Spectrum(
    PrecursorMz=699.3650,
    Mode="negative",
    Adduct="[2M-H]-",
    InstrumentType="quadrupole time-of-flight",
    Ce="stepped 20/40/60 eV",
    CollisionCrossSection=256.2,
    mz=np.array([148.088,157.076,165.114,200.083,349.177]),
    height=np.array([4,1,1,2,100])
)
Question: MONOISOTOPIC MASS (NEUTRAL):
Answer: 350.1855
Question: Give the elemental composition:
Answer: C19H22N6O
Question: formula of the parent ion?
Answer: C38H43N12O2-
Question: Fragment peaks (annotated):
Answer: 349.177 C19H21N6O-; 148.088 C8H10N3-
Question: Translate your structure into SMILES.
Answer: C1CCCN(C(=O)c2cnn(Cc3ccccc3)c2)C1c1n[nH]c(C)n1
